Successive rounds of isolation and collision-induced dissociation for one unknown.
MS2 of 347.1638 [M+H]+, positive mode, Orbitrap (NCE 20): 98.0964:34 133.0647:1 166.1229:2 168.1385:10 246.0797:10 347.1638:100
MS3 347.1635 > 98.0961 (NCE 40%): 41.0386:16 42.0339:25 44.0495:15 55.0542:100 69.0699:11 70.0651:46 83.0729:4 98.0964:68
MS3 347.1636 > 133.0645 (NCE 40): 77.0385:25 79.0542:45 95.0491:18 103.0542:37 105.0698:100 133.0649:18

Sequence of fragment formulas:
C18H24ClN4O+ -(C12H12ClN3O)-> C6H12N+
Empirical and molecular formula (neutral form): C18H23ClN4O. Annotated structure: Clc1cnc2nc(NC3CCN(CC4CCOC4)CC3)ccc2c1.
